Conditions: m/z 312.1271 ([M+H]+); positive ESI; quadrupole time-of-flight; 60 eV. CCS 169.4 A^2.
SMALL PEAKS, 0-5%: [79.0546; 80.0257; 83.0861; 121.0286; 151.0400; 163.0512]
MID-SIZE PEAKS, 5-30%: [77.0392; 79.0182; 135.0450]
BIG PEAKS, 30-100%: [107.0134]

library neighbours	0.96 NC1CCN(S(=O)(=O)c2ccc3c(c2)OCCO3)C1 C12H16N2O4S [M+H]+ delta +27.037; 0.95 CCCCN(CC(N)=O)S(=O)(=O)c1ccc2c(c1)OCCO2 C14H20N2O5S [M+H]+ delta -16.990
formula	C15H21NO4S
fragments	135.0450 C8H7O2+, 107.0134 C6H3O2+, 79.0182 C5H3O+, 77.0392 C6H5+
smiles	CN(C1CC(C)(C)C1)S(=O)(=O)c1ccc2c(c1)OCCO2
